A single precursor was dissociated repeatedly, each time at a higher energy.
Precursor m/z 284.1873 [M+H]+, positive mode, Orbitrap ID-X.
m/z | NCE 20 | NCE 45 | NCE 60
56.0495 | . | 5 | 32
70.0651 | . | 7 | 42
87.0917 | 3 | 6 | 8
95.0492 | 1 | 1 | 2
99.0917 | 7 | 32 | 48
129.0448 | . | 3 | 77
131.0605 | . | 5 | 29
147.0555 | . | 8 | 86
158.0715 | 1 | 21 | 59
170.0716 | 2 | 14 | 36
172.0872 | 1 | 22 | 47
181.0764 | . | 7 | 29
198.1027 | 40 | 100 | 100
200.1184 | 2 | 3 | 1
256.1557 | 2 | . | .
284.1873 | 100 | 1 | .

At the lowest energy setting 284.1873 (C16H22N5+) is the base peak; at the highest, 198.1027 (C12H12N3+) is.
1. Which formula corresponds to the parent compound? C16H21N5
2. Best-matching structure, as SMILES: C1CNCCN1C1CCN(c2cnc3ccccc3n2)C1
